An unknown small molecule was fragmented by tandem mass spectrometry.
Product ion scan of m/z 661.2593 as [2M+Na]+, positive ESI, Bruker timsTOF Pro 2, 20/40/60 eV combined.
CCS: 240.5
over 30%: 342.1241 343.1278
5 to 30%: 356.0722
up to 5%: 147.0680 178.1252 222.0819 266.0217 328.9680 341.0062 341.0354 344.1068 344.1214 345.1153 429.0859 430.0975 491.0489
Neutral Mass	319.1354
Precursor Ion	C32H42N6NaO4S2+
Formula	C16H21N3O2S
Smiles	Cc1ncc(CNC(=O)NCC(C)Oc2ccccc2C)s1
